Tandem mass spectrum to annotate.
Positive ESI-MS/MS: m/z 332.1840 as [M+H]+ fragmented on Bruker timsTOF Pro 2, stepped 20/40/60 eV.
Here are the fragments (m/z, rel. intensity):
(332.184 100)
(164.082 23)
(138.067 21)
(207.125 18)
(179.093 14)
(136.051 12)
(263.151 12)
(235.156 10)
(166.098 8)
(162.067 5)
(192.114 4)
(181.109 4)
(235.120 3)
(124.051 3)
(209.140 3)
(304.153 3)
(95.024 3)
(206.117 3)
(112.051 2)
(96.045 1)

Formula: C15H21N7O2
Smiles: CCOc1ccnc(N2CCN(C(=O)C(C)n3cncn3)CC2)n1
